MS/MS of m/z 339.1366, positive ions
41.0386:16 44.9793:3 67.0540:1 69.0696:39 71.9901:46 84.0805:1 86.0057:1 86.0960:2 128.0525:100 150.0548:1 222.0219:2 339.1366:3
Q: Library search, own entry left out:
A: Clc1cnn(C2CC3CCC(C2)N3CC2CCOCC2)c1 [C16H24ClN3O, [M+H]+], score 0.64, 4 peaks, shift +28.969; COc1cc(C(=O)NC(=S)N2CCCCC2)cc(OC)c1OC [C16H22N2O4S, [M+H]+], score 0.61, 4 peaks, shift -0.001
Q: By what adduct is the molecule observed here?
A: [M+H]+
Q: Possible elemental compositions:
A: C17H15FN6O (+0.6 ppm), C14H24F2N2OS2 (-1.4 ppm), C16H22N2O4S (-2.1 ppm), C17H23O5P (+3.0 ppm); 34 CHNOPSFCl formulas within 5 ppm
Q: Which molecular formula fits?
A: C16H22N2O4S
Q: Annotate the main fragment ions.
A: 128.0525 C6H10NS+, 71.9901 C2H2NS+, 69.0696 C5H9+, 44.9793 CHS+, 41.0386 C3H5+
Q: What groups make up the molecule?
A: ester; methoxy; aniline nitrogen; benzene ring; piperidine
Q: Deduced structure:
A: COC(=O)c1cc(OC)c(OC)cc1NC(=S)N1CCCCC1
Q: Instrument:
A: Orbitrap ID-X, MSn scans merged into one pseudo-MS2
Q: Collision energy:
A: NCE 15/20/40/60 merged
